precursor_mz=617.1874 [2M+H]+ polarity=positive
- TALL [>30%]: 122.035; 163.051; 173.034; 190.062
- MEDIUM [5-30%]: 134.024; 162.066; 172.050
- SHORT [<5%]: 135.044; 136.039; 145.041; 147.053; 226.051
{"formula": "C16H12N4O3", "fragments": "190.062 C9H8N3O2+, 173.034 C9H5N2O2+, 172.050 C9H6N3O+", "groups": "amide, nitrile, benzene ring, furan, pyrazole", "smiles": "N#Cc1cccc(OCc2ccoc2C(=O)Nc2cn[nH]c2)c1", "instrument": "Bruker timsTOF Pro 2", "collision_energy": "60 eV", "ccs": "249.0"}
